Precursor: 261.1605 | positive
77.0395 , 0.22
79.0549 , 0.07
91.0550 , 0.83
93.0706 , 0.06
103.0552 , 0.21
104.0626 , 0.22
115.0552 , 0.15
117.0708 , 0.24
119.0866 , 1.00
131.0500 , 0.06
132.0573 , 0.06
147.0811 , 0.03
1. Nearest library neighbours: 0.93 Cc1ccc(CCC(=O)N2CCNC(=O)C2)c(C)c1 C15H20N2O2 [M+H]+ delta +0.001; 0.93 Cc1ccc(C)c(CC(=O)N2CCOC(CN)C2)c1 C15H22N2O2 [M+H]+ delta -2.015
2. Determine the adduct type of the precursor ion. [M+H]+
3. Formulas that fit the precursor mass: C8H20N8S (+0.2 ppm), C15H20N2O2 (+2.9 ppm), C10H21ClN6 (+6.2 ppm), C10H20F4N2O (+7.9 ppm); 8 CHNOPSFCl formulas within 10 ppm
4. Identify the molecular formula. C15H20N2O2
5. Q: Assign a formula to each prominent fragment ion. 119.0866 C9H11+, 117.0708 C9H9+, 115.0552 C9H7+, 104.0626 C8H8+, 103.0552 C8H7+, 91.0550 C7H7+, 79.0549 C6H7+, 77.0395 C6H5+
6. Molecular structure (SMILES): Cc1cc2c(cc1C)OC(C(=O)N1CCC(N)C1)C2
7. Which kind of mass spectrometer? Bruker timsTOF Pro 2
8. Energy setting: 60 eV
9. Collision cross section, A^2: 163.2
